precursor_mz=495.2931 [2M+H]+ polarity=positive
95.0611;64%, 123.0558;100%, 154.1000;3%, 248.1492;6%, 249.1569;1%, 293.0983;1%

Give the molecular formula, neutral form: C12H17N5O
Can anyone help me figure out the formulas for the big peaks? 248.1492 C12H18N5O+, 123.0558 C6H7N2O+, 95.0611 C5H7N2+
SMILES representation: Cc1c(C(=O)N(C)Cc2cnn(C)c2)cnn1C
Which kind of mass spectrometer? Bruker timsTOF Pro 2
Collision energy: 60 eV
Collision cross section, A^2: 219.3
